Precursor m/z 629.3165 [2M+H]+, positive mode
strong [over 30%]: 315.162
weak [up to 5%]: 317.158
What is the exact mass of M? 314.1543. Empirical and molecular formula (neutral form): C17H19FN4O. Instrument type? Bruker timsTOF Pro 2. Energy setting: 40 eV. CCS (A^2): 249.2.
